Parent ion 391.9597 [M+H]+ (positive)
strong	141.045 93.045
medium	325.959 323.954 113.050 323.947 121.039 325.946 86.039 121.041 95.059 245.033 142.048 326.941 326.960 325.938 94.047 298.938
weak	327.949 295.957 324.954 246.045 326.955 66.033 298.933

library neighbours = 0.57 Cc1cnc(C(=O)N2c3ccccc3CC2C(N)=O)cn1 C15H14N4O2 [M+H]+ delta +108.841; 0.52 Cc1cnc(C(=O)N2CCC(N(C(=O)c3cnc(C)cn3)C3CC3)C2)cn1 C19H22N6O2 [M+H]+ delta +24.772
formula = C13H9BrClF2N3O2
rdbe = 9
groups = amide; benzene ring; aryl chloride; aryl bromide
smiles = Cc1cnc(C(=O)Nc2cc(Cl)cc(Br)c2OC(F)F)cn1
instrument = Bruker timsTOF Pro 2
collision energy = 40 eV
ccs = 182.5
